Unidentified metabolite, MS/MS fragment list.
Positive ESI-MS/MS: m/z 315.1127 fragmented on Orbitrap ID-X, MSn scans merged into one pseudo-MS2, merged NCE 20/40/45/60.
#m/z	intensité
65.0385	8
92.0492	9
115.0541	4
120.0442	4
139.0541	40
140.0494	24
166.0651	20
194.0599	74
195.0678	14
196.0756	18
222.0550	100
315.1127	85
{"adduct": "[M+H]+", "neutral_mass": "314.1055", "precursor_ion": "C20H15N2O2+", "fragments": "222.0550 C14H8NO2+; 194.0599 C13H8NO+; 166.0651 C12H8N+", "formula": "C20H14N2O2", "rdbe": "15", "groups": "amide; benzene ring", "smiles": "O=C(Nc1ccccc1)c1ccc(-c2nc3ccccc3o2)cc1"}
